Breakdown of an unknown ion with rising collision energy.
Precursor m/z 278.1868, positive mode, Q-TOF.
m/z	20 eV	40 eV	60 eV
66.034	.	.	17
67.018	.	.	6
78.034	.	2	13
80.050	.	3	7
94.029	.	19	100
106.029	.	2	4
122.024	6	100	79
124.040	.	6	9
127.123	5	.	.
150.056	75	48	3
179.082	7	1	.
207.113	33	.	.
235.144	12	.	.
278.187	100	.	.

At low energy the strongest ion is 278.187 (C15H24N3O2+), but at high energy 94.029 (C5H4NO+) outgrows it.
- What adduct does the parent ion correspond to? [M+H]+
- Elemental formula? C15H23N3O2
- Predicted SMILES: CCOc1ncccc1C(=O)N1CCCN(CC)CC1
- Name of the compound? 1-(2-ethoxypyridine-3-carbonyl)-4-ethyl-1,4-diazepane
